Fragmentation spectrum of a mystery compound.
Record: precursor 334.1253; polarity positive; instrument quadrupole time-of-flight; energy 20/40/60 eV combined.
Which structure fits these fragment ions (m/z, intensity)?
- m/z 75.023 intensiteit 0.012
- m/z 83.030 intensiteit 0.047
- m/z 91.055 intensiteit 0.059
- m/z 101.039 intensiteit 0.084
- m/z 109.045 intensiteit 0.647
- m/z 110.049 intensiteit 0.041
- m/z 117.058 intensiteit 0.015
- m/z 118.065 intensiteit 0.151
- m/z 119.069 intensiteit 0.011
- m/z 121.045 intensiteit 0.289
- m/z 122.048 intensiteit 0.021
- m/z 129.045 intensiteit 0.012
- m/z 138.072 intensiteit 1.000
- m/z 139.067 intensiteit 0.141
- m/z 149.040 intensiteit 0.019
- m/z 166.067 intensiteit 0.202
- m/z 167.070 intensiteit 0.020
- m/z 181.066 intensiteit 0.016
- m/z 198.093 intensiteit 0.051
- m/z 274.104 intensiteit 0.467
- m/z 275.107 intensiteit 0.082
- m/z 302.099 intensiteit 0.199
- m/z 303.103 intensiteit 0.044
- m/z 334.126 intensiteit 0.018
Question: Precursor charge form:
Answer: [M+H]+
Question: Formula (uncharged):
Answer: C18H17F2NO3
Question: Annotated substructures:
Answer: ester, amide, methoxy, benzene ring, aryl fluoride
Question: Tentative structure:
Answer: COC(=O)C(CNC(=O)Cc1cccc(F)c1)c1ccc(F)cc1
